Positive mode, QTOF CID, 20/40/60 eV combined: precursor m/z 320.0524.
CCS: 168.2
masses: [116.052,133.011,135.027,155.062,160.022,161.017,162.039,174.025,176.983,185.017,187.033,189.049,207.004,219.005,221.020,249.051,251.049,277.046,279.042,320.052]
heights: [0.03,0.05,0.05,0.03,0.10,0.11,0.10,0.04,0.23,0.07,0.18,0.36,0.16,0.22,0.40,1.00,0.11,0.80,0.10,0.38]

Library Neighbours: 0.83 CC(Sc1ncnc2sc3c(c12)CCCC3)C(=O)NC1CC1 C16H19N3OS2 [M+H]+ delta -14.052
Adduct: [M+H-NH3]+
Candidate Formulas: C14H16N4O2S2 (+0.6 ppm), C9H19F2N2O5PS (-1.1 ppm), C22H12N2S (-1.3 ppm), C9H17FO12 (+3.8 ppm); 111 CHNOPSFCl formulas within 10 ppm
Formula: C14H16N4O2S2
Neutral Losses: CHNO (isocyanic acid) to 277.046
Smiles: CC(Sc1ncnc2sc3c(c12)CCCC3)C(=O)NC(N)=O
